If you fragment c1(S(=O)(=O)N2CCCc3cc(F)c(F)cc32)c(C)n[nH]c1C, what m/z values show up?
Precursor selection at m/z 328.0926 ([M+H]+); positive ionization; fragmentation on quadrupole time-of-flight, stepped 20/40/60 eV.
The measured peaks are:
mass/charge;RelativeIntensity;Annotation
328.0933;100;C14H16F2N3O2S+
96.0690;77;C5H8N2+
169.0703;54;
168.0629;46;C9H8F2N+
95.0612;23;
161.0387;23;
154.0464;7;C8H6F2N+
153.0388;6;
148.0567;4;
CCS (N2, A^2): 170.8
